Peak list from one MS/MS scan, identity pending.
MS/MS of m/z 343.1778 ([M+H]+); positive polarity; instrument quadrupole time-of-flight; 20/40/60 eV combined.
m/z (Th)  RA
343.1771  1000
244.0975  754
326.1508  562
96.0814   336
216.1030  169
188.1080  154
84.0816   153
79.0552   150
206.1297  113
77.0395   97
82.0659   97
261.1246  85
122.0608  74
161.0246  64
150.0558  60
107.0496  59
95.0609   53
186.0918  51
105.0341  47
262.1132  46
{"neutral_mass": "342.1692", "precursor_ion": "C18H23N4O3+", "fragments": "326.1508 C18H20N3O3+; 244.0975 C14H14NO3+; 96.0814 C6H10N+", "neutral_losses": "H3N (ammonia) to 326.1508", "diagnostic_ions": "84.0816 = tetrahydropyridinium (piperidine type), 77.0395 = phenyl", "formula": "C18H22N4O3", "rdbe": "10", "groups": "amide; benzene ring; piperidine; pyrazole", "smiles": "Cc1cnn(C2CCCN(C(=O)COc3cccc(C(N)=O)c3)C2)c1"}
